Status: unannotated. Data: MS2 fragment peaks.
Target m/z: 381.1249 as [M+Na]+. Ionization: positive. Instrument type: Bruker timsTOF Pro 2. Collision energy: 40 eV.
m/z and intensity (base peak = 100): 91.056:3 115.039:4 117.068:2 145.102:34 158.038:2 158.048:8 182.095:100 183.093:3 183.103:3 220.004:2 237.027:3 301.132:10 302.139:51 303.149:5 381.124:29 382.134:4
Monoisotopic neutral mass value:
358.1351
What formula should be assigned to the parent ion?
C19H22N2NaO3S+
What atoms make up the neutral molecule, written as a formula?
C19H22N2O3S
Give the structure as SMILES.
CC1(C)CC(NC(=O)c2ccccc2NS(C)(=O)=O)c2ccccc21
